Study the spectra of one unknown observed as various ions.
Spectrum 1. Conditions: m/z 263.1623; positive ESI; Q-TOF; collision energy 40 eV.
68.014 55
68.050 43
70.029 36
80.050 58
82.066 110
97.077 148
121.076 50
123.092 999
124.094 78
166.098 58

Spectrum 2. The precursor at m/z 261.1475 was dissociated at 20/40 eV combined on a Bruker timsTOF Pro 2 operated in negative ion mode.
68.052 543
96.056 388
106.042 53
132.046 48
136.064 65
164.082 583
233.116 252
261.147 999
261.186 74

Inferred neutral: 262.1550 from 263.1623 as [M+H]+; 262.1548 from 261.1475 as [M-H]-
{"formula": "C12H18N6O", "fragments": "from the [M+H]+ precursor, 166.098 C8H12N3O+; 123.092 C7H11N2+; 97.077 C5H9N2+; 80.050 C5H6N+; 68.014 C3H2NO+", "smiles": "CCn1nncc1C(=O)NC(C)c1cn(C)nc1C"}
